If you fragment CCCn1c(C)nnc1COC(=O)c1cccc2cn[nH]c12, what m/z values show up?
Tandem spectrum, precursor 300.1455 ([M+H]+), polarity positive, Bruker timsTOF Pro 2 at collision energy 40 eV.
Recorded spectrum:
(69.044 | 4)
(90.034 | 3)
(96.056 | 64) = C4H6N3+
(97.076 | 21)
(110.072 | 4) = C5H8N3+
(117.045 | 8) = C7H5N2+
(138.103 | 100) = C7H12N3+
(145.040 | 39) = C8H5N2O+
(157.040 | 2) = C9H5N2O+
(213.077 | 8)
(240.088 | 12) = C12H10N5O+
Ion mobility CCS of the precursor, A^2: 167.5
